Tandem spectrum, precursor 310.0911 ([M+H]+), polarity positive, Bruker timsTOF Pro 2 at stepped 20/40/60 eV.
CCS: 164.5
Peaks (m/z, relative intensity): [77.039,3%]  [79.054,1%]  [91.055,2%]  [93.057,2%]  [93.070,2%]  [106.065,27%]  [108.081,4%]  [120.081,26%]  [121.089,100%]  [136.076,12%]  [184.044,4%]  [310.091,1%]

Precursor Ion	C15H17FNO3S+
Formula	C15H16FNO3S
Rdbe	8
Smiles	COc1ccc(F)cc1S(=O)(=O)Nc1cc(C)cc(C)c1
